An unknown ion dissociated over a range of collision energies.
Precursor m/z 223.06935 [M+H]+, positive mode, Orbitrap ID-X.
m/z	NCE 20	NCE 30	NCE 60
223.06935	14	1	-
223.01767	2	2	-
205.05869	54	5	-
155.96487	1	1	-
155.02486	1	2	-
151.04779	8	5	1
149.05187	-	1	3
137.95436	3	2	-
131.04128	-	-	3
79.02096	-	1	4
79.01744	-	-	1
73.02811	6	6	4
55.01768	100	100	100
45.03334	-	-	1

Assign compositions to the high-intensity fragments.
205.05869 C8H8F3N2O+, 55.01768 C3H3O+
Neutral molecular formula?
C8H9F3N2O2
Tentative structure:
Cc1cc(C(F)(F)F)nn1CCC(=O)O
